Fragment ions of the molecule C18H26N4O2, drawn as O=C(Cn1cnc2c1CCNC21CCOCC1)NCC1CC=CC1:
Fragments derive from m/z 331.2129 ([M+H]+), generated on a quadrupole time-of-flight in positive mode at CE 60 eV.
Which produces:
(135.093 100) (C8H11N2+)
(147.093 53) (C9H11N2+)
(272.177 50) (C16H22N3O+)
(120.076 23)
(133.077 23) (C8H9N2+)
(108.082 17) (C7H10N+)
(175.087 16) (C10H11N2O+)
(119.063 15) (C7H7N2+)
(94.066 11) (C6H8N+)
(95.062 9) (C5H7N2+)
(159.093 9) (C10H11N2+)
(118.066 9) (C8H8N+)
(106.066 9) (C7H8N+)
(79.055 9) (C6H7+)
(107.066 8)
CCS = 187.4
